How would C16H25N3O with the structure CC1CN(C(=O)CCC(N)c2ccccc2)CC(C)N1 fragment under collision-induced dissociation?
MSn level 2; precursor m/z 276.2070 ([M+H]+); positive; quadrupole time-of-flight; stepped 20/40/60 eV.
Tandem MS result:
Dominant, >30%: [115.0545 115.1233 117.0703 259.1809]
Intermediate, 5-30%: [91.0541 98.0969 202.1234]
Minor, <5%: [113.1065]
CCS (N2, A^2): 171.4
